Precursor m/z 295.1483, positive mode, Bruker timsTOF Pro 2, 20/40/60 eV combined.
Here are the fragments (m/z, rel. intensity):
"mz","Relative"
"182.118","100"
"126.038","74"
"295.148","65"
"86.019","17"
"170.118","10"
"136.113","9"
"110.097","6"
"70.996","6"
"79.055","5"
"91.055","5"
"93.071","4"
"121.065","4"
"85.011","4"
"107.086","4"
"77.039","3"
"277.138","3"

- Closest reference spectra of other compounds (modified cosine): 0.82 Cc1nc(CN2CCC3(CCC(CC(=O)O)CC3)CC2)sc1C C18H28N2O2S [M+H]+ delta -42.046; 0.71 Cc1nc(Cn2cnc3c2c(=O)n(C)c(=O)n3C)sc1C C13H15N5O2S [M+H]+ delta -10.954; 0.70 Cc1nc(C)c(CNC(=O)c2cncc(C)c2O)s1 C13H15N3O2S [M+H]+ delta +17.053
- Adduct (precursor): [M+H]+
- Possible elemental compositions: C8H22N8S2 (+0.5 ppm), C15H22N2O2S (+2.8 ppm), C10H20F2N6S (-9.5 ppm); 24 CHNOPSFCl formulas within 10 ppm
- Best-fit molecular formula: C15H22N2O2S
- Assign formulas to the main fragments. 182.118 C10H16NO2+; 170.118 C9H16NO2+; 126.038 C6H8NS+
- SMILES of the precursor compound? Cc1nc(CN2CC(C(=O)O)C3(CCCC3)C2)sc1C
